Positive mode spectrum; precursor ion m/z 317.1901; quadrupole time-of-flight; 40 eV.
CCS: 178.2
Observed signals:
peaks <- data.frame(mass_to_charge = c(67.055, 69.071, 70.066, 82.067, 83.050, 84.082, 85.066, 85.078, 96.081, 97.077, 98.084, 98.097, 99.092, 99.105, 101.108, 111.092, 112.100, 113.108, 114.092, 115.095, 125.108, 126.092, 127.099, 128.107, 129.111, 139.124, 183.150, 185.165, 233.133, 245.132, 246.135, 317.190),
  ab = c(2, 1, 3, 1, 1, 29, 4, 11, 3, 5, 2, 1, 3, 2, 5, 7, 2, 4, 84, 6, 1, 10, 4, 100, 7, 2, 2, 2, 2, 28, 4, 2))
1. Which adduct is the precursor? [M+H]+
2. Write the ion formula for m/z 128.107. C7H14NO+
3. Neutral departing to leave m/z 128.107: C8H15NO2S
4. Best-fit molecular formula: C15H28N2O3S
5. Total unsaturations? 3
6. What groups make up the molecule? tertiary amine; sulfonamide; piperazine
7. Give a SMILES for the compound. CC1CN(C2CCOCC2)CCN1S(=O)(=O)CCC1CC1
